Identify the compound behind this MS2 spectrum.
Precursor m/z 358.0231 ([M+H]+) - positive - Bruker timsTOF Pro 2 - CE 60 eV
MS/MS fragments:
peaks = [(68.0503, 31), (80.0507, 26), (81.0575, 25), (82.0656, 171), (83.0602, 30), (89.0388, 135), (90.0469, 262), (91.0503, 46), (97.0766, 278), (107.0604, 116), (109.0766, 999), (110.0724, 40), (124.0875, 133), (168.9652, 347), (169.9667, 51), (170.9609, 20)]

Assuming [M+H]+, what neutral mass results? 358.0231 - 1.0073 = 357.0158 Da.
The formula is C13H16BrN3O2S (+3.3 ppm, RDBE 7).
Fragment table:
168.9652 C7H6Br+, loss of C6H11N3O2S
124.0875 C6H10N3+, loss of C7H7BrO2S
109.0766 C6H9N2+, loss of C7H8BrNO2S
107.0604 C6H7N2+, loss of C7H10BrNO2S
97.0766 C5H9N2+, loss of C8H8BrNO2S
90.0469 C7H6+, loss of C6H11BrN3O2S
89.0388 C7H5+, loss of C6H12BrN3O2S
With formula C13H16BrN3O2S, the structure that explains the spectrum is Cc1cc(Br)cc(S(=O)(=O)NCc2cnn(C)c2C)c1.
